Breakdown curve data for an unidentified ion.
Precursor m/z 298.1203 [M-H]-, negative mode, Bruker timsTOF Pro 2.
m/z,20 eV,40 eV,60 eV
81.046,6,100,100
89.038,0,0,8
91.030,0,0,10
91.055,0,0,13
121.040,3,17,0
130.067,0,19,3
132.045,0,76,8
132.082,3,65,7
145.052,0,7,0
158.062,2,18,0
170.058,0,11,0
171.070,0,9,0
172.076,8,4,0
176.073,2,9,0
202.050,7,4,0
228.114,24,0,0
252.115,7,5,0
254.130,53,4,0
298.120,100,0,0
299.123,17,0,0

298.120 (C16H16N3O3-) rules the low-energy spectrum, and 81.046 (C4H5N2-) rules the high-energy one.
FORMULA: C16H17N3O3
SMILES: Cc1cnn(CC(=O)Nc2ccc(C3CC3C(=O)O)cc2)c1
